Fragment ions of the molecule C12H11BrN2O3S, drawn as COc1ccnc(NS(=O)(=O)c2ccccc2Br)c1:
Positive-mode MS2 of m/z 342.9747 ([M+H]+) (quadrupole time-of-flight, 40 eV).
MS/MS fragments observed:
70.0293(2%) / 78.0336(2%) / 94.0528(8%) / 95.0605(24%) / 97.0524(7%) / 108.0448(5%) / 123.0557(10%) / 124.0635(100%) / 154.9497(8%) / 198.0796(4%) / 199.0865(5%)
